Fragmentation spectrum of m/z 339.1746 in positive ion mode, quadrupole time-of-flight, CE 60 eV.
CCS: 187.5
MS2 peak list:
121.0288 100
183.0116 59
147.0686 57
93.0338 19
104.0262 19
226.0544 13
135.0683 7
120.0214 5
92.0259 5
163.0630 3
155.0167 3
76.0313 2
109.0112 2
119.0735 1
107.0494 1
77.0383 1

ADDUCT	[M+H]+
NEUTRAL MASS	338.1664
CANDIDATE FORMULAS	C17H26N2O3S (+2.7 ppm), C15H28F2N2S2 (+3.3 ppm), C15H28FO5P (+4.4 ppm), C14H24F2N2O5 (+5.9 ppm); 43 CHNOPSFCl formulas within 10 ppm
FORMULA	C17H26N2O3S
SMILES	CCC1CCCCN1CCNC(=O)c1ccc(S(C)(=O)=O)cc1
